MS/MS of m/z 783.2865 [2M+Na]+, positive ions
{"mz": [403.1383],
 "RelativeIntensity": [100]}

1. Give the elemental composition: C20H20N4O4
2. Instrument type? Bruker timsTOF Pro 2
3. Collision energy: 40 eV
4. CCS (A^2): 272.8
